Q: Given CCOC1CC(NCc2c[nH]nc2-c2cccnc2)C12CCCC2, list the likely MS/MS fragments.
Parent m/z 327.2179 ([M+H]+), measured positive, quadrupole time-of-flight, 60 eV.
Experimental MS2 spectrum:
- 131.062 -> I=100
- 118.054 -> I=88
- 130.066 -> I=83
- 79.055 -> I=77 (C6H7+)
- 77.039 -> I=68 (C6H5+)
- 103.055 -> I=55 (C8H7+)
- 158.072 -> I=43 (C9H8N3+)
- 117.058 -> I=38
- 141.045 -> I=26 (C9H5N2+)
- 81.070 -> I=23 (C6H9+)
- 91.055 -> I=19 (C7H7+)
- 157.064 -> I=17
- 104.050 -> I=16
- 78.034 -> I=13 (C5H4N+)
- 128.051 -> I=13
- 114.035 -> I=12
CCS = 176.8
